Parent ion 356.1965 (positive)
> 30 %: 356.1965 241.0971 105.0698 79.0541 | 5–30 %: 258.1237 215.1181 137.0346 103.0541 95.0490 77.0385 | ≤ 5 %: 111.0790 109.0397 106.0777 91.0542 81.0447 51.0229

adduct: [M+H]+
formula: C20H25N3O3
precursor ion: C20H26N3O3+
smiles: Cc1cccc(Oc2ccc(NC(=O)NC3(C)CCOCC3)cn2)c1C
instrument: Orbitrap ID-X, MSn scans merged into one pseudo-MS2
collision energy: stepped or merged NCE 15/20/30/40/60
